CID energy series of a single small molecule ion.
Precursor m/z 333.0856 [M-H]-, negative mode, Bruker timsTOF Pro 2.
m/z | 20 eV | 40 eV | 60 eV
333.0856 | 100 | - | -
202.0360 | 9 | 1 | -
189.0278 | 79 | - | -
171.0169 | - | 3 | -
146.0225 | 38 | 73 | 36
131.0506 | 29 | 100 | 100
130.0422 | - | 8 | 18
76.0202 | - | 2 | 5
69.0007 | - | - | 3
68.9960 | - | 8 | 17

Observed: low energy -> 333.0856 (C17H12F3N2O2-) base peak; high energy -> 131.0506 (C9H7O-) base peak.
1. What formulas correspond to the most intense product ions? 189.0278 C7H4F3N2O-; 146.0225 C6H3F3N-; 131.0506 C9H7O-; 130.0422 C9H6O-; 68.9960 CF3-
2. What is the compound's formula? C17H13F3N2O2
3. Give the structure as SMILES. c1(CCNC(=O)c2ccc(C(F)(F)F)nc2)cc2ccccc2o1
